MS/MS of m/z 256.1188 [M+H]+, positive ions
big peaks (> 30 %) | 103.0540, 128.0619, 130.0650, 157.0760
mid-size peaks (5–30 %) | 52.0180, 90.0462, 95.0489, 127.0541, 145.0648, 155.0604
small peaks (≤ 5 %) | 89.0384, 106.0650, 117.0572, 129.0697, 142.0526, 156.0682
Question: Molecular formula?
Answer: C13H13N5O
Question: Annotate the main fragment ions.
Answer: 157.0760 C10H9N2+; 155.0604 C10H7N2+; 90.0462 C7H6+
Question: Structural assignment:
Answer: OCc1cn(Cc2ccc(-n3cccn3)cc2)nn1
Question: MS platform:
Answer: Orbitrap ID-X
Question: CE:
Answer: 60% (normalized)
